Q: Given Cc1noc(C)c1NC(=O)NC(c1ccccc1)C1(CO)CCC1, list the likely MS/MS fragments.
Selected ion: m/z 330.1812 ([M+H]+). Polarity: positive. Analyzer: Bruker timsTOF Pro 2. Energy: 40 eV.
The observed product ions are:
moz:72.0448, h:13
moz:79.0546, h:11
moz:91.0549, h:100
moz:115.0552, h:13
moz:128.0635, h:13
moz:129.0707, h:65
moz:142.0787, h:23
moz:157.1022, h:16
